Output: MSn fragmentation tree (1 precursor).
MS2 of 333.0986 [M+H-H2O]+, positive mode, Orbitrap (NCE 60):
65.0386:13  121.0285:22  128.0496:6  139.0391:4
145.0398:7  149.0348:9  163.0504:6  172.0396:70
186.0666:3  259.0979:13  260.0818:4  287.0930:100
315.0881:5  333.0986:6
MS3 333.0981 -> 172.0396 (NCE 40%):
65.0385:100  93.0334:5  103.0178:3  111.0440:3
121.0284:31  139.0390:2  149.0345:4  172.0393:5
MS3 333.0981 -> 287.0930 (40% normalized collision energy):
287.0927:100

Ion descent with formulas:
C18H13N4O3+ -(CH2O2)-> C17H11N4O+
formula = C18H14N4O4
smiles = O=C(O)c1cccc(Nc2ccnc(Nc3ccccc3C(=O)O)n2)c1
